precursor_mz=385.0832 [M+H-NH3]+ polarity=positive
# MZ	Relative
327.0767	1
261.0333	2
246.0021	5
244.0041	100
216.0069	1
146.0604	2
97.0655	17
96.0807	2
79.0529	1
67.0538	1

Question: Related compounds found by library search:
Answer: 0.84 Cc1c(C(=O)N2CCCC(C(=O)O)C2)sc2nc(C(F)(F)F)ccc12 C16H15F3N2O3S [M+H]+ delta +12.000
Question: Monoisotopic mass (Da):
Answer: 401.1021
Question: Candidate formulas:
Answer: C17H18F3N3O3S (+0.9 ppm), C10H22Cl2N9O2P (+3.4 ppm), C25H17F2NS (-6.2 ppm), C14H22F2NO8P (-6.6 ppm), C15H12FN9O4 (+7.1 ppm); 179 CHNOPSFCl formulas within 10 ppm
Question: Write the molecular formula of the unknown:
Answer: C17H18F3N3O3S
Question: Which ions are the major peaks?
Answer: 244.0041 C10H5F3NOS+, 97.0655 C6H9O+
Question: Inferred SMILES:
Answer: Cc1c(C(=O)NCC2(C(N)=O)CCOCC2)sc2nc(C(F)(F)F)ccc12
Question: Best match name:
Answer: N-[(4-carbamoyloxan-4-yl)methyl]-3-methyl-6-(trifluoromethyl)thieno[2,3-b]pyridine-2-carboxamide
Question: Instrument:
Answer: Bruker timsTOF Pro 2
Question: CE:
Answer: 40 eV
Question: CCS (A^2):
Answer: 186.2
